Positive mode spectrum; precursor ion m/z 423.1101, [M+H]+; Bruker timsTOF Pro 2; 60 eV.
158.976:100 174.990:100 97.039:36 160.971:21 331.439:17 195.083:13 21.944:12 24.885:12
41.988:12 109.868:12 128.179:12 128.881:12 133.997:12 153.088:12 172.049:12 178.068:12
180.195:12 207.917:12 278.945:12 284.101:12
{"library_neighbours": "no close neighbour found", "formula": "C18H20Cl2N6O2", "fragments": "97.039 C4H5N2O+", "smiles": "CCC(CC)(NC(=O)c1cn(Cc2noc(C)n2)nn1)c1ccc(Cl)c(Cl)c1"}
